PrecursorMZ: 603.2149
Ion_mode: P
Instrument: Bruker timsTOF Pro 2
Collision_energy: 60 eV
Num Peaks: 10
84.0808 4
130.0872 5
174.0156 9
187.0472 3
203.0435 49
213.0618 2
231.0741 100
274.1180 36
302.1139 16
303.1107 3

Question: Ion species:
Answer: [2M+H]+
Question: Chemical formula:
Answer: C13H14F3N3O2
Question: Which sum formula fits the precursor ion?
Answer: C26H29F6N6O4+
Question: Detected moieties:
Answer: amide; lactam; pyridine; trifluoromethyl
Question: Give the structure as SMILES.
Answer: CC1C(=O)NCCCN1C(=O)c1cccc(C(F)(F)F)n1
